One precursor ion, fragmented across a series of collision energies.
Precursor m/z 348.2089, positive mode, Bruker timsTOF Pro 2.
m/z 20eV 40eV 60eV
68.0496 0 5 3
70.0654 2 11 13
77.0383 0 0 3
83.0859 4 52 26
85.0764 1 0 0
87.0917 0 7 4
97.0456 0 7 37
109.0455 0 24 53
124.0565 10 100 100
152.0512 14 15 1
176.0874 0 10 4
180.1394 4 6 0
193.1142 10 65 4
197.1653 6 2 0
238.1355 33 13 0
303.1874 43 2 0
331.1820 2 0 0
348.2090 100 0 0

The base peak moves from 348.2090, C19H27FN3O2+, at the lowest energy to 124.0565, C7H7FN+, at the highest.
{"adduct": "[M+H]+", "fragments": "303.1874 C18H24FN2O+, 238.1355 C12H17FN3O+, 193.1142 C11H14FN2+, 152.0512 C8H7FNO+, 124.0565 C7H7FN+, 109.0455 C7H6F+, 97.0456 C6H6F+, 83.0859 C6H11+", "formula": "C19H26FN3O2", "smiles": "NC(=O)C(NC1CCN(C(=O)C2CCCCC2)C1)c1ccc(F)cc1"}
